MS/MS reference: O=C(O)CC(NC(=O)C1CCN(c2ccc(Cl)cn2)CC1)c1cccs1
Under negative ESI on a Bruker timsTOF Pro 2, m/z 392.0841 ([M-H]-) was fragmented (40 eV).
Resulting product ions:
   m/z (Th) rel_int [%]         ion
    127.006         100   C5H4ClN2-
    238.076          56 C11H13ClN3O-
    195.068          23 C10H12ClN2-
    170.028          15   C7H8NO2S-
    153.022           6   C7H6ClN2-
    109.010           4
    126.036           4
CCS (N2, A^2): 199.8
